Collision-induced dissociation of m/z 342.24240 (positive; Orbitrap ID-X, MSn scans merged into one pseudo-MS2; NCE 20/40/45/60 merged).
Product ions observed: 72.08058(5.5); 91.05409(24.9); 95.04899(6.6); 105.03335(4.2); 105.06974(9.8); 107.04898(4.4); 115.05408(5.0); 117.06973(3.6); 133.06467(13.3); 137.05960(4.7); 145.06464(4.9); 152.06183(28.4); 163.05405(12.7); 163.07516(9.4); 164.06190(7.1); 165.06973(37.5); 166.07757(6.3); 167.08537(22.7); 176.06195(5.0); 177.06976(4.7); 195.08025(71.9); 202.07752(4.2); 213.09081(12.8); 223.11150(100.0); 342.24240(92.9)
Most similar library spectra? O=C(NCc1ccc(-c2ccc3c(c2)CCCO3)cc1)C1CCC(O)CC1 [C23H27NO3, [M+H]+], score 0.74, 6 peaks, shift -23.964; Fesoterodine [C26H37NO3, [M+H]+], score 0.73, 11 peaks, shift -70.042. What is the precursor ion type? [M+H]+. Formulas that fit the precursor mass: C12H29F2N7O2 (+0.1 ppm), C22H31NO2 (-1.0 ppm), C14H33ClFN5O (-1.9 ppm), C15H28FN7O (+3.5 ppm); 10 CHNOPSFCl formulas within 5 ppm. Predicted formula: C22H31NO2. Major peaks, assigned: 223.11150 C16H15O+; 213.09081 C14H13O2+; 195.08025 C14H11O+; 167.08537 C13H11+; 165.06973 C13H9+; 152.06183 C12H8+; 133.06467 C9H9O+; 91.05409 C7H7+. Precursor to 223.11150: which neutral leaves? C6H17NO. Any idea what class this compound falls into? Benzenoids > Benzene and substituted derivatives > Diphenylmethanes. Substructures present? phenol; alcohol; tertiary amine; benzene ring. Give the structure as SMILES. c1(C(CCN(C(C)C)C(C)C)c2ccccc2)cc(CO)ccc1O. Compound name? Desfesoterodine.
